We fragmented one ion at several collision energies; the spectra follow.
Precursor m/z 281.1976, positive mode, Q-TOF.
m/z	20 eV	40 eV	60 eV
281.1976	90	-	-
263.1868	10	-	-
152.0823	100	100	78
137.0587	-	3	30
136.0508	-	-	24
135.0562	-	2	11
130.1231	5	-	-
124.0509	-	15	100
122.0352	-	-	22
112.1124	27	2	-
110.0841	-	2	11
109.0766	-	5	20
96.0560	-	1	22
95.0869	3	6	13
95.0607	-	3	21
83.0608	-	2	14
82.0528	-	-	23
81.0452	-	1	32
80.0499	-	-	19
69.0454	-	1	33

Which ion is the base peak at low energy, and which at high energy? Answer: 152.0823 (C7H10N3O+) and 124.0509 (C5H6N3O+), respectively.
Precursor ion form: [M+H]+
Give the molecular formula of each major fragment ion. 263.1868 C14H23N4O+; 152.0823 C7H10N3O+; 137.0587 C8H9O2+; 136.0508 C6H6N3O+; 135.0562 C7H7N2O+; 124.0509 C5H6N3O+; 122.0352 C5H4N3O+; 112.1124 C7H14N+
Neutral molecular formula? C14H24N4O2
Please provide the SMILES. CCc1nn(C)cc1NC(=O)NCC1(O)CCCCC1
